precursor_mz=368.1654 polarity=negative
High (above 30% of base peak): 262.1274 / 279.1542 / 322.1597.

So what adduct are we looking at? [M+HCOO]-
What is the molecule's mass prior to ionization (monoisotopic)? 323.1667
Possible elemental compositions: C16H25N3O2S (+1.4 ppm), C14H30NO3PS (-3.7 ppm), C8H21F4N7O2 (-6.5 ppm), C16H22FN3O3 (+8.3 ppm), C11H23F2N7S (-9.8 ppm); 28 CHNOPSFCl formulas within 10 ppm
MolecularFormula: C16H25N3O2S
Substructure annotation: amide, urea, thiophene
Predicted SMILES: CC1CCC(C)(NC(=O)CC(NC(N)=O)c2cccs2)CC1
Instrument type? Bruker timsTOF Pro 2
Which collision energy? 20 eV
Collision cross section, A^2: 186.1
